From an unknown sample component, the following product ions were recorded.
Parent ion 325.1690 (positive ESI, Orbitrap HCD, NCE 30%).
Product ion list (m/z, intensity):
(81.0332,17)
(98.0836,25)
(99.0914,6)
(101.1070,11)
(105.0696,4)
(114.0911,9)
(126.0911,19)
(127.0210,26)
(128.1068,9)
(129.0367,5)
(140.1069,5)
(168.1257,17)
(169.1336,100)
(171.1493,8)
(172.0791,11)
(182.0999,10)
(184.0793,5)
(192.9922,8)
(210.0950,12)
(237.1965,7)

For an [M+H]+ ion, the uncharged species has mass 325.1690 - 1.0073 = 324.1617 Da.
Note: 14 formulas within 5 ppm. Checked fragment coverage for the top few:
C15H24N4O2S -0.8 ppm, 98%
C12H25FN4O3S -4.4 ppm, 92%
C16H25N2O3P +4.5 ppm, 78%
We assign C15H24N4O2S, which fits the MS/MS peaks best (-0.8 ppm; RDBE = 6).
Major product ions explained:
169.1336 C9H17N2O+, loss of C6H8N2OS
168.1257 C9H16N2O+, loss of C6H9N2OS
128.1068 C7H14NO+, loss of C8H11N3OS
126.0911 C7H12NO+, loss of C8H13N3OS
101.1070 C5H13N2+, loss of C10H12N2O2S
98.0836 C5H10N2+, loss of C10H15N2O2S
81.0332 C5H5O+, loss of C10H20N4OS
Q: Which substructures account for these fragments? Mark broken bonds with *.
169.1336 *N1CCCN(C2CCOC2)CC1
168.1257 *N1CCCN(C2CCOC2)CC1
101.1070 *N1CCCN(*)CC1
98.0836 *N1CCCN(*)CC1
Correct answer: CCCc1nnsc1C(=O)N1CCCN(C2CCOC2)CC1 with formula C15H24N4O2S
